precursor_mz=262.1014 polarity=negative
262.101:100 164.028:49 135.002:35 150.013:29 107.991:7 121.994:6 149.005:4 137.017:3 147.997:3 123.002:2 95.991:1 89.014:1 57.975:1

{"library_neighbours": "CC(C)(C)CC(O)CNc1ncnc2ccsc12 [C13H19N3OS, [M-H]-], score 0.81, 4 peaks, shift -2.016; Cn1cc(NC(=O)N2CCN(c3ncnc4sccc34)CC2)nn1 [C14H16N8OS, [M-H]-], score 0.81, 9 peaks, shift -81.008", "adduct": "[M-H]-", "neutral_mass": "263.1092", "formula": "C13H17N3OS", "rdbe": "7", "smiles": "c1cc2c(NCC3(O)CCCCC3)ncnc2s1", "instrument": "Orbitrap ID-X", "collision_energy": "stepped or merged NCE 20/45/60"}
